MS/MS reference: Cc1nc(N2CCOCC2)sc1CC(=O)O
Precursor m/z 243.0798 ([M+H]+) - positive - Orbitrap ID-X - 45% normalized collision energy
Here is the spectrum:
Mass;Int.;assignment
70.995;15;
96.044;23;
113.005;8;
120.044;7;
126.037;13;
127.045;6;
139.033;5;C6H7N2S+
140.040;11;C6H8N2S+
152.040;8;C7H8N2S+
153.048;36;C7H9N2S+
154.056;79;C7H10N2S+
155.064;7;C7H11N2S+
172.043;12;
185.038;5;C7H9N2O2S+
197.074;14;C9H13N2OS+
198.082;16;C9H14N2OS+
199.053;100;C8H11N2O2S+
225.068;4;C10H13N2O2S+
243.079;74;C10H15N2O3S+
